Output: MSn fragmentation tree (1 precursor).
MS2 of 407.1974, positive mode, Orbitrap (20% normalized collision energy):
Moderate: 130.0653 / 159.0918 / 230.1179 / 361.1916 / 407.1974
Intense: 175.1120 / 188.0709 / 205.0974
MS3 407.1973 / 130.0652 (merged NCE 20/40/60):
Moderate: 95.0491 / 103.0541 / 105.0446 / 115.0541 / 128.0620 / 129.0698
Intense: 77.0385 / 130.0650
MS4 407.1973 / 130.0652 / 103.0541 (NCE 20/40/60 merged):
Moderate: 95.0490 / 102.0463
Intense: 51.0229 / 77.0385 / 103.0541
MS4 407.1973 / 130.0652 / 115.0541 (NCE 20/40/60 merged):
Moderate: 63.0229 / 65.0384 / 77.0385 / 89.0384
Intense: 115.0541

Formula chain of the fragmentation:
C24H27N2O4+, minus C15H19NO4 gives C9H8N+, minus CHN gives C8H7+
C24H27N2O4+, minus C15H19NO4 gives C9H8N+, minus HN gives C9H7+
adduct: [M+H]+
formula: C24H26N2O4
class: Organic acids and derivatives / Carboxylic acids and derivatives
name: N-((2,2-dimethyl-3,4-dihydro-2H-1-benzopyran-6-yl)acetyl)-L-tryptophan
smiles: CC1(C)CCc2cc(CC(=O)NC(Cc3c[nH]c4ccccc34)C(=O)O)ccc2O1
